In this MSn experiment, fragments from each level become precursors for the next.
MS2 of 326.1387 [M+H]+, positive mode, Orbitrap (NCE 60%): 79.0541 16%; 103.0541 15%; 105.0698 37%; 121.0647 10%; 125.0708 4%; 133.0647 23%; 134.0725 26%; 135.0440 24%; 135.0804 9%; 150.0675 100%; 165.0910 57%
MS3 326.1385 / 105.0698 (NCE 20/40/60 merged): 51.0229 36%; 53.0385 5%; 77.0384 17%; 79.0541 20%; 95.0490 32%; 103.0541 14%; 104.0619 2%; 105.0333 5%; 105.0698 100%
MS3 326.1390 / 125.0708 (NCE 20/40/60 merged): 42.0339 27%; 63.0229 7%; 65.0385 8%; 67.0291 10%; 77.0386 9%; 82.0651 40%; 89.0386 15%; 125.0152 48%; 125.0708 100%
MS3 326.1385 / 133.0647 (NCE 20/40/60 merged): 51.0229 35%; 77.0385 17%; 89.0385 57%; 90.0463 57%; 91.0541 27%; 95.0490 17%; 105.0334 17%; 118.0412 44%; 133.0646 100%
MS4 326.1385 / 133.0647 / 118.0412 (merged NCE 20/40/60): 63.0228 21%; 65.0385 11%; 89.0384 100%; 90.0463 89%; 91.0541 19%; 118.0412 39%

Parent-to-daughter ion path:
C19H20NO4+, minus C11H11NO4 gives C8H9+
C19H20NO4+, minus C10H11NO3 gives C9H9O+, minus CH3 gives C8H6O+
What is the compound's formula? C19H19NO4
SMILES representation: COc1ccc(CCNc2cc(=O)oc3ccccc23)cc1OC
